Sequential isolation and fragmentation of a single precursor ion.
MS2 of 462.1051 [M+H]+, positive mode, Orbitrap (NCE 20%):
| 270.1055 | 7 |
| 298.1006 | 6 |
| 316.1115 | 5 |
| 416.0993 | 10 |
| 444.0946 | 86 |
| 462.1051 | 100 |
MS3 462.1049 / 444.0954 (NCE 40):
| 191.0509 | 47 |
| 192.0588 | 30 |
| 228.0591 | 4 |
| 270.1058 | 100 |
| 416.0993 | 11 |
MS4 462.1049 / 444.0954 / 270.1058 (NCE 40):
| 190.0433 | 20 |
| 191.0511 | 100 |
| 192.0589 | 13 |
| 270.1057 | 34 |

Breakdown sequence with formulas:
C22H22ClFN3O3S+, minus H2O gives C22H20ClFN3O2S+, minus C7H4ClFO2 gives C15H16N3S+
1. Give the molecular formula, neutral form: C22H21ClFN3O3S
2. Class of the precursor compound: Benzenoids > Phenol ethers
3. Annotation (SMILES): Fc1c(Cl)cccc1OC1CCC(Cc2cccc(Nc3nccs3)n2)(C(=O)O)CC1
